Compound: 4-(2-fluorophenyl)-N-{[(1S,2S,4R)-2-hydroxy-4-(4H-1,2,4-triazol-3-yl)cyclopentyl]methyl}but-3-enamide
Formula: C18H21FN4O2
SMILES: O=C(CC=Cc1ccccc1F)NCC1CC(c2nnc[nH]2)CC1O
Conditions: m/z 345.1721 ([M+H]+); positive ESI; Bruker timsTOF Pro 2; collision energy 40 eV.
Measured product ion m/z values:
above 30% of base peak: 148.088 | 5-30%: 135.061 120.057 109.045 | below 5%: 115.055 165.115 133.064 136.088 163.056 79.055
Collision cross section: 185.7
